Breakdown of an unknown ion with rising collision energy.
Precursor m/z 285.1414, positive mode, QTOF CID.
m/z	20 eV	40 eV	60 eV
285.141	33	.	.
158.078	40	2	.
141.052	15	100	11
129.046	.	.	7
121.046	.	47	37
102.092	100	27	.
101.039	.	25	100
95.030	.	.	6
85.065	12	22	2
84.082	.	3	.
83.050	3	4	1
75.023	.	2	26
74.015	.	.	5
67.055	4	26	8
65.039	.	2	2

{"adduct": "[M+H]+", "fragments": "158.078 C8H10F2N+, 141.052 C8H7F2+, 102.092 C5H12NO+, 85.065 C5H9O+, 75.023 C6H3+, 67.055 C5H7+", "formula": "C14H18F2N2O2", "smiles": "O=C(NCCc1cc(F)ccc1F)NCC1CCOC1"}
